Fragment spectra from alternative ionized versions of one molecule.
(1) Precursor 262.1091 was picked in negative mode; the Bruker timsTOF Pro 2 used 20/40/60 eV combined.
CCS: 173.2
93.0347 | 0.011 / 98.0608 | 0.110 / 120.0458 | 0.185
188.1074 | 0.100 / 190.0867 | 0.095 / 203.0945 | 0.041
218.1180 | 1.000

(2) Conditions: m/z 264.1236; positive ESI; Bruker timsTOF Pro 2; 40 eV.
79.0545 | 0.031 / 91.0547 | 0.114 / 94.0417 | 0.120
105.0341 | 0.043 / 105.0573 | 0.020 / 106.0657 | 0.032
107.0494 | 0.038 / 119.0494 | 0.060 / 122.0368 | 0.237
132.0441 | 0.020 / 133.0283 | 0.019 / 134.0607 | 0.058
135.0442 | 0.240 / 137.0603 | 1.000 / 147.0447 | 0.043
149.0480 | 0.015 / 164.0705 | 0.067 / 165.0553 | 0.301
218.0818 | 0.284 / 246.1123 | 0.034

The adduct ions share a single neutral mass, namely 263.1164 from 262.1091 as [M-H]-; 263.1163 from 264.1236 as [M+H]+.
formula	C14H17NO4
fragments	from the [M-H]- precursor, 218.1180 C13H16NO2-, 190.0867 C11H12NO2-, 188.1074 C12H14NO-, 120.0458 C7H6NO-, 98.0608 C5H8NO-
smiles	COc1cc(CNC(=O)C2CCC2)ccc1C(=O)O
name	4-[(cyclobutylformamido)methyl]-2-methoxybenzoic acid
